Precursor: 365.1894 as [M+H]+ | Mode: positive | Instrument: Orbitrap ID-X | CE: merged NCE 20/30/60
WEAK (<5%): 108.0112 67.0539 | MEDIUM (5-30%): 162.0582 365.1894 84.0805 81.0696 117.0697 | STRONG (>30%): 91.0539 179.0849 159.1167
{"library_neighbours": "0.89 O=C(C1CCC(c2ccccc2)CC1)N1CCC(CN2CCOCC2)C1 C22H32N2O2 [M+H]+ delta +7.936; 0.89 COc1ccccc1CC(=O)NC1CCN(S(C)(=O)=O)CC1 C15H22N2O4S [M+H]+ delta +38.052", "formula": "C19H28N2O3S", "fragments": "179.0849 C6H15N2O2S+; 162.0582 C6H12NO2S+; 159.1167 C12H15+; 91.0539 C7H7+; 84.0805 C5H10N+", "smiles": "CS(=O)(=O)N1CCCC1CNC(=O)C1CCC(c2ccccc2)CC1"}
